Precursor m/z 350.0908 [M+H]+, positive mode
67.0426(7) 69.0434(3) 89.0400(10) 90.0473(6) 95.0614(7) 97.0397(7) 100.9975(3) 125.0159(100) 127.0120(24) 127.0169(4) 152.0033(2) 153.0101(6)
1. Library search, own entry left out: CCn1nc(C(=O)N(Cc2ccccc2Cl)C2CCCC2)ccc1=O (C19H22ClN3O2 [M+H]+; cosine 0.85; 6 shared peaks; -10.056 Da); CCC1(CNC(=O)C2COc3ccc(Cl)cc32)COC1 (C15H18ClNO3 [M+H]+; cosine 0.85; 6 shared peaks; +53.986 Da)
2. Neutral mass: 349.0829
3. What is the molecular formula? C16H16ClN3O4
4. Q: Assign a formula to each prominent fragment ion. 153.0101 C8H6ClO+; 125.0159 C7H6Cl+; 97.0397 C4H5N2O+; 95.0614 C5H7N2+; 90.0473 C7H6+; 89.0400 C7H5+; 67.0426 C4H5N+
5. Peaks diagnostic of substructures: 125.0159 = chlorobenzyl
6. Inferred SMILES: Cc1noc(COC2CN(C(=O)C3Cc4cc(Cl)ccc4O3)C2)n1
7. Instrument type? Bruker timsTOF Pro 2
8. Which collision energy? 60 eV
9. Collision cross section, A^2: 170.1
